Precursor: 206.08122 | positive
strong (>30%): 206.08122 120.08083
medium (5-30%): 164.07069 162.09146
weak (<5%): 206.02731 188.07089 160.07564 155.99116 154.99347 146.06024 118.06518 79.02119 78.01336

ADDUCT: [M+H]+
CANDIDATE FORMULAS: C11H11NO3 (+0.2 ppm), C9H13F2NS (+1.3 ppm), C6H12ClN5O (+4.4 ppm)
FORMULA: C11H11NO3
PRECURSOR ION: C11H12NO3+
NEUTRAL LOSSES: C2H2O (ketene) to 164.07069, CO2 (carbon dioxide) to 162.09146
SMILES: CC(=O)N1CCc2cc(C(=O)O)ccc21
INSTRUMENT: Orbitrap ID-X
COLLISION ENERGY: 20% (normalized)
